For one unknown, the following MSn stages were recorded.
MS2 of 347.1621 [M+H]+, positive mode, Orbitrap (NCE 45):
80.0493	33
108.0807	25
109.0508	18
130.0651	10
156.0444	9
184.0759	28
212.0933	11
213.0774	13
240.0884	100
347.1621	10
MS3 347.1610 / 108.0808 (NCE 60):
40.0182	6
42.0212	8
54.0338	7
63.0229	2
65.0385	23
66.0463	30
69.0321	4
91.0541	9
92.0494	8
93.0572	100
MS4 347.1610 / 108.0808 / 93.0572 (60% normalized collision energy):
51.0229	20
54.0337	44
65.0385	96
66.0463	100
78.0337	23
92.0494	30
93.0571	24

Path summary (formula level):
C19H19N6O+, minus C12H9N5O gives C7H10N+, minus CH3 gives C6H7N+
Question: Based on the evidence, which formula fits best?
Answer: C19H18N6O
Question: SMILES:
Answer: CC1=C(C(=O)Nc2ccccc2C)C(c2cccnc2)n2ncnc2N1
